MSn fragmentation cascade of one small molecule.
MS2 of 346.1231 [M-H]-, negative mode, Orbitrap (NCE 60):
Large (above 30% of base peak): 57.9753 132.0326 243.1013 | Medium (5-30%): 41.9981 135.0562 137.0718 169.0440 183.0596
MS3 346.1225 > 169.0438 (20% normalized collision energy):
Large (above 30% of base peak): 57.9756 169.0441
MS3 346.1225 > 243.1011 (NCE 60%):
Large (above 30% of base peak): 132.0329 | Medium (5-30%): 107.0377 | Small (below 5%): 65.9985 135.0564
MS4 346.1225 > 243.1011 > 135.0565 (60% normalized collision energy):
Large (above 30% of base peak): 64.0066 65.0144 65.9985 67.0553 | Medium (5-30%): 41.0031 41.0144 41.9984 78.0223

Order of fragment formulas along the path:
C17H20N3O3S- -(C10H11NO2)-> C7H9N2OS-
{"formula": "C17H21N3O3S", "smiles": "c1(=O)cc(CCC)[nH]c(SCC(=O)Nc2ccc(OCC)cc2)n1"}
